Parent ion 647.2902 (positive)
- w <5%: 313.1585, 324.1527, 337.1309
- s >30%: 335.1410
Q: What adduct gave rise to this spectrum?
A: [2M+Na]+
Q: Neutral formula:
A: C15H24N2O3S
Q: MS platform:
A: Bruker timsTOF Pro 2
Q: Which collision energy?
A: 20 eV
Q: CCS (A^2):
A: 248.2
